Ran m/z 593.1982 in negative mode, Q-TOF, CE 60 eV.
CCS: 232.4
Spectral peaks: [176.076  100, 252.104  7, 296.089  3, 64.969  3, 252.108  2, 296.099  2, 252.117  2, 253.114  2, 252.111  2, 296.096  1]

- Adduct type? [2M-H]-
- Molecular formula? C14H19NO4S
- Assign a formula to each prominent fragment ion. 176.076 C7H14NO2S-
- Assigned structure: CC1CC(C)CN(S(=O)(=O)c2cccc(C(=O)O)c2)C1
